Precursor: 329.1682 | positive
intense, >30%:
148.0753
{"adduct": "[M+H]+", "neutral_mass": "328.1609", "formula": "C19H24N2OS", "precursor_ion": "C19H25N2OS+", "fragments": "148.0753 C9H10NO+", "smiles": "CN(C)c1ccc(C(=O)NCC2(c3cccs3)CCCC2)cc1", "instrument": "Orbitrap ID-X", "collision_energy": "30% (normalized)"}
